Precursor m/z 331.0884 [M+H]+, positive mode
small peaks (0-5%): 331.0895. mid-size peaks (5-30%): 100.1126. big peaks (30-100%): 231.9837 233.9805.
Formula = C14H19ClN2O3S
Fragments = 231.9837 C8H7ClNO3S+, 100.1126 C6H14N+
Smiles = C(=O)(NC1CCCCC1)C(C)S(=O)(=O)c1ncccc1Cl
Instrument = Bruker timsTOF Pro 2
Collision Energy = 20 eV
Ccs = 174.4
